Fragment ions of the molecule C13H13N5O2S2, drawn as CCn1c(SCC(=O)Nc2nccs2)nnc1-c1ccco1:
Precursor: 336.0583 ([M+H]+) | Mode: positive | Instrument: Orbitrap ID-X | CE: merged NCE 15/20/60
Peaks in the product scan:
- 236.0488:1000 "C10H10N3O2S+"
- 194.0382:62 "C8H8N3OS+"
- 180.0226:50 "C7H6N3OS+"
- 149.0344:56
- 122.0598:120
- 121.0394:179
- 95.0125:69
- 94.0285:285
